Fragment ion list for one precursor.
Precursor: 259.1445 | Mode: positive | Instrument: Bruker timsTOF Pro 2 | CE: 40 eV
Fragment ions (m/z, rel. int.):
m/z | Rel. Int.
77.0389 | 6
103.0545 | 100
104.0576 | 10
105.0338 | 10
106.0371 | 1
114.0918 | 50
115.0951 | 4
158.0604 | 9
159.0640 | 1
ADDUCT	[M+H]+
FORMULA	C15H18N2O2
NAME	3-methyl-4-[(5-phenyl-1,3-oxazol-2-yl)methyl]morpholine
SMILES	CC1COCCN1Cc1ncc(-c2ccccc2)o1
